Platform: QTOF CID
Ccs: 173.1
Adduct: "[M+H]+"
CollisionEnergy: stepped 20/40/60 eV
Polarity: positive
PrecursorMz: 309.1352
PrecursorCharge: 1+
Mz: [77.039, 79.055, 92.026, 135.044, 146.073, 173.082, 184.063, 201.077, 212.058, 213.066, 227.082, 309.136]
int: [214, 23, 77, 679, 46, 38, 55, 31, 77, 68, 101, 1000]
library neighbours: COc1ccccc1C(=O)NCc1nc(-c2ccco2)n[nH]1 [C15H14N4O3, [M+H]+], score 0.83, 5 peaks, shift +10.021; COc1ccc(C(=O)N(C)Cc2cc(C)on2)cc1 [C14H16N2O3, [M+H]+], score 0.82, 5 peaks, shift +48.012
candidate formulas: C17H16N4O2 (+1.9 ppm), C9H20F4N4OS (-4.8 ppm), C13H22ClFN2O3 (-7.7 ppm); 37 CHNOPSFCl formulas within 10 ppm
formula: C17H16N4O2
fragments: 227.082 C13H11N2O2+, 213.066 C12H9N2O2+, 212.058 C12H8N2O2+, 135.044 C8H7O2+, 77.039 C6H5+
diagnostic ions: 135.044 = methylenedioxybenzyl or methoxybenzoyl, 77.039 = phenyl
rdbe: 12
smiles: COc1ccccc1C(=O)Nc1cnccc1-n1cc(C)cn1
name: 2-methoxy-N-[4-(4-methyl-1H-pyrazol-1-yl)pyridin-3-yl]benzamide
